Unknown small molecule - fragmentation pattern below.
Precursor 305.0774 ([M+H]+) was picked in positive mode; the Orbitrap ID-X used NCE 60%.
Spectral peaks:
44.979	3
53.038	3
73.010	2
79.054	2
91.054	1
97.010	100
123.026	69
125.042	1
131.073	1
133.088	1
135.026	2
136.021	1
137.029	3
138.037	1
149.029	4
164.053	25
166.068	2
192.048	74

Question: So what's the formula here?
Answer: C15H16N2OS2
Question: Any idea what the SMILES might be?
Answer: CCc1cc2c(cc(C(=O)NCc3cccs3)n2C)s1
Question: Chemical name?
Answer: 2-ETHYL-4-METHYL-N-[(THIOPHEN-2-YL)METHYL]-4H-THIENO[3,2-B]PYRROLE-5-CARBOXAMIDE
